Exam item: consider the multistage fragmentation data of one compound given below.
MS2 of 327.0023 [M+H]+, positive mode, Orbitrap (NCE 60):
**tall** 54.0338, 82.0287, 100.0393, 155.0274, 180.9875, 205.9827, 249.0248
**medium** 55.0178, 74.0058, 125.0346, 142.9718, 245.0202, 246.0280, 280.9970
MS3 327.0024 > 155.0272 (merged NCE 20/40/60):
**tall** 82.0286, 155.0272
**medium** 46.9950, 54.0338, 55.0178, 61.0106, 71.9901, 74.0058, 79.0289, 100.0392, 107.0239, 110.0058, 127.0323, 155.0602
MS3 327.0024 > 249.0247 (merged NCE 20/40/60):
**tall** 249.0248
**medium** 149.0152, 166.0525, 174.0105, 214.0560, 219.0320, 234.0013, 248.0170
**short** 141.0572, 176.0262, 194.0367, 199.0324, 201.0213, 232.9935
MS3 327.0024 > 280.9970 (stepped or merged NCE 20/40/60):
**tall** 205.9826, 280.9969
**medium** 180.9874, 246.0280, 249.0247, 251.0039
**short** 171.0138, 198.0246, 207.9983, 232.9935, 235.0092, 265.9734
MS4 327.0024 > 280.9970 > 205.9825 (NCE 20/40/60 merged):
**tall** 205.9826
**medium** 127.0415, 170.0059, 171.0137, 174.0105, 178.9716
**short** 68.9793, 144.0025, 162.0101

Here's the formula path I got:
C13H12ClN2O2S2+ -(C7H5ClOS)-> C6H7N2OS+
C13H12ClN2O2S2+ -(CH2O2)-> C12H10ClN2S2+ -(C2H5NS)-> C10H5ClNS+
{"formula": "C13H11ClN2O2S2", "smiles": "CSc1ncc(CC(=O)O)c(Sc2ccc(Cl)cc2)n1"}
